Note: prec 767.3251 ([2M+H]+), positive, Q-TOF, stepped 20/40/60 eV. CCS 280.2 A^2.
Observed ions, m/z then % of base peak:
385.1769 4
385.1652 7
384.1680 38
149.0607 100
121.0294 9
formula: C19H21N5O4
smiles: CCOc1ccc(C(=O)N2CCOCC2c2noc(-c3cnn(C)c3)n2)cc1
